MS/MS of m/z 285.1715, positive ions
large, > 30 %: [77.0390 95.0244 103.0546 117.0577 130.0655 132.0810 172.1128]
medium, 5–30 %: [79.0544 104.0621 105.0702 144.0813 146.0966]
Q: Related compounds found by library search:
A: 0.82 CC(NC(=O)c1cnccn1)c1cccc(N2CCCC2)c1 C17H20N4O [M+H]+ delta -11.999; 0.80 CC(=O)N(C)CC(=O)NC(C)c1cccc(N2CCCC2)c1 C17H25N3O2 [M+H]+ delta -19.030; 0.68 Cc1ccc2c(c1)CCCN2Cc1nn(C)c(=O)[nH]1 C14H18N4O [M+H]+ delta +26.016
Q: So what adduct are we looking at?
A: [M+H]+
Q: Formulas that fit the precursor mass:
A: C16H20N4O (+1.8 ppm), C15H24O5 (+6.5 ppm), C9H17FN10 (+7.2 ppm), C11H26FN2O3P (-8.0 ppm); 16 CHNOPSFCl formulas within 10 ppm
Q: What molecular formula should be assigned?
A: C16H20N4O
Q: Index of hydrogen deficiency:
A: 9
Q: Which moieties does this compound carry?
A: amide, aniline nitrogen, benzene ring, pyrrolidine, pyrazole
Q: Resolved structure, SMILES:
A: CC(NC(=O)c1cc[nH]n1)c1cccc(N2CCCC2)c1
Q: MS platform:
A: Bruker timsTOF Pro 2
Q: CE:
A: 60 eV
Q: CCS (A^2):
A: 173.1
